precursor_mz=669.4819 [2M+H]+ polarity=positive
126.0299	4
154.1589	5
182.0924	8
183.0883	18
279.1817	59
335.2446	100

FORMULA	C18H30N4O2
PRECURSOR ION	C36H61N8O4+
SMILES	CC1CCC(N(C(=O)Cn2cnn(C(C)(C)C)c2=O)C2CC2)CC1
INSTRUMENT	Bruker timsTOF Pro 2
COLLISION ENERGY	40 eV
CCS	276.0
